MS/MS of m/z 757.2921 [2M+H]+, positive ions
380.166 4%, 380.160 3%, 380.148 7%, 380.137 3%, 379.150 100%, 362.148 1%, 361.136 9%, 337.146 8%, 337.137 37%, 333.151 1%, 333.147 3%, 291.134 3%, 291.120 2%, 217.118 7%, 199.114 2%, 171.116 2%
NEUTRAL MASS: 378.1427
FORMULA: C18H22N2O7
FRAGMENTS: 379.150 C18H23N2O7+, 291.134 C15H19N2O4+, 217.118 C9H17N2O4+
SMILES: CC(=O)N(CC(=O)O)CC1CN(C(=O)Cc2ccc3c(c2)OCO3)CCO1
INSTRUMENT: Bruker timsTOF Pro 2
COLLISION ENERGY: 40 eV
CCS: 258.6
